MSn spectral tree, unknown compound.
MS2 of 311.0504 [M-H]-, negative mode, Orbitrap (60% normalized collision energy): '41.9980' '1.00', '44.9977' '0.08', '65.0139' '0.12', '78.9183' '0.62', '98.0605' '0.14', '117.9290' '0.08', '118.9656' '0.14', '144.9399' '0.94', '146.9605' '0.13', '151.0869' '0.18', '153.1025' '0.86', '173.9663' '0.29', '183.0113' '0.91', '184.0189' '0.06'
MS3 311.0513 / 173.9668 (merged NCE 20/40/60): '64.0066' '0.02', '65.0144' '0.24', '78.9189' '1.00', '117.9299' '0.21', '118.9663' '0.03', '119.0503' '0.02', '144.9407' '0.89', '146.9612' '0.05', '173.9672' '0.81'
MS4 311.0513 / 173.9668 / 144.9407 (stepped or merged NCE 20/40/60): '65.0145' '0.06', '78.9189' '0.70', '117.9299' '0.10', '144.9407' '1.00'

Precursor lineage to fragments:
C12H16BrN4O-, minus C8H11NO gives C4H5BrN3-, minus CH3N gives C3H2BrN2-
{"formula": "C12H17BrN4O", "smiles": "NC1CC2CC(C(=O)NCc3[nH]ncc3Br)CC12"}
